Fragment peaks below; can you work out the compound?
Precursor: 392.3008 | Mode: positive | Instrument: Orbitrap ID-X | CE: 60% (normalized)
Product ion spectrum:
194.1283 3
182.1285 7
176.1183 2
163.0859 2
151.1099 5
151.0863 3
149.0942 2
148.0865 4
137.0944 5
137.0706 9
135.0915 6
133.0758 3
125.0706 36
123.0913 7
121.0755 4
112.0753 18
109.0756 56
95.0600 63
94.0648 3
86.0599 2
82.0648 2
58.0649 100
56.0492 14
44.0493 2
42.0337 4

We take [M+H]+, so the intact neutral weighs 392.3008 - 1.0073 = 391.2935 Da.
The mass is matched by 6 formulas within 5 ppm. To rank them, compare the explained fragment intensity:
C21H37N5O2 -3.1 ppm, 99%
C19H36F3N5 +3.2 ppm, 72%
C21H42FNO2S +3.8 ppm, 39%
C16H38ClN9 -0.9 ppm, 35%
m/z 125.0706 is explained by C21H37N5O2 as C6H9N2O+; no subformula of C19H36F3N5 matches it.
C21H37N5O2 accounts for the largest share of fragment intensity and is selected (-3.1 ppm, RDBE 6).
MS2 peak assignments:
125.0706 C6H9N2O+, loss of C15H29N3O
112.0753 C6H10NO+, loss of C15H28N4O
109.0756 C6H9N2+, loss of C15H29N3O2
95.0600 C5H7N2+, loss of C16H31N3O2
58.0649 C3H8N+, loss of C18H30N4O2
In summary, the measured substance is CCC1(CC)CCC(NC(=O)NCC2OCCN(C)C2c2cnn(C)c2)CC1, of composition C21H37N5O2.
Exact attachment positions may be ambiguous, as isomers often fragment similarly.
